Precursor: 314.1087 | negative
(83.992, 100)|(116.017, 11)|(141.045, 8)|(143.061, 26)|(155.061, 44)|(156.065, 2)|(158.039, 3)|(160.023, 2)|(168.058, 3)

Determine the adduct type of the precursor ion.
[M-H]-
Exact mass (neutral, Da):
315.1154
Which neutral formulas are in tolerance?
C15H17N5OS (+1.9 ppm), C13H19FN3O3P (+3.7 ppm), C11H17N5O6 (-6.1 ppm); 43 CHNOPSFCl formulas within 10 ppm
What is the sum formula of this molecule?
C15H17N5OS
Elemental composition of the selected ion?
C15H16N5OS-
For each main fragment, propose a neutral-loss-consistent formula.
158.039 C5H8N3OS-, 155.061 C10H7N2-, 143.061 C9H7N2-, 141.045 C9H5N2-, 83.992 C3H2NS-
What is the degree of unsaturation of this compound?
10
Exam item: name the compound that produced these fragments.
N-{[2-(1H-imidazol-2-yl)phenyl]methyl}-3-(2-methoxyethyl)-1,2,4-thiadiazol-5-amine
Assigned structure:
COCCc1nsc(NCc2ccccc2-c2ncc[nH]2)n1
MS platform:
Bruker timsTOF Pro 2
Collision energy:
60 eV
Collision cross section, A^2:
176.7
